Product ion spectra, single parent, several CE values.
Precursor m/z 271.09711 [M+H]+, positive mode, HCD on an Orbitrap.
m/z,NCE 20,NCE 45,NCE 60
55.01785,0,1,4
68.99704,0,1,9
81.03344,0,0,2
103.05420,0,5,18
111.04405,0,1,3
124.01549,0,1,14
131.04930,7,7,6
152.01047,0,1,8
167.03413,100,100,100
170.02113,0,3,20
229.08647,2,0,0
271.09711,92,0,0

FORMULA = C16H14O4
CLASS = Phenylpropanoids and polyketides > Flavonoids > O-methylated flavonoids
SMILES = COc1cc(O)cc2c1C(=O)CC(c1ccccc1)O2
NAME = Alpinetin
REPORTED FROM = Boesenbergia rotunda, Alpinia mutica, Mikania micrantha, Etlingera elatior, among others
